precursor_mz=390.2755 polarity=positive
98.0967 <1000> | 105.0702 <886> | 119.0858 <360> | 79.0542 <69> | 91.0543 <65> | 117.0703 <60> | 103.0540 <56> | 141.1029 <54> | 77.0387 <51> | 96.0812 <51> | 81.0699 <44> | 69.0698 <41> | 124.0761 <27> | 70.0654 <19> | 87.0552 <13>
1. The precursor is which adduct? [M+H]+
2. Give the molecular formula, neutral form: C22H35N3O3
3. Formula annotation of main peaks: 105.0702 C8H9+, 98.0967 C6H12N+, 79.0542 C6H7+
4. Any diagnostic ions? 91.0543 = benzyl/tropylium; 77.0387 = phenyl
5. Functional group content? carboxylic acid; tertiary amine; urea; benzene ring
6. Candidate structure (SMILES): N1(C(=O)NC(c2ccccc2C)C(C)(C)C)CCCC(N(C)CC(=O)O)CC1
7. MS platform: Bruker timsTOF Pro 2
8. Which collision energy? 60 eV
9. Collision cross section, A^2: 197.2
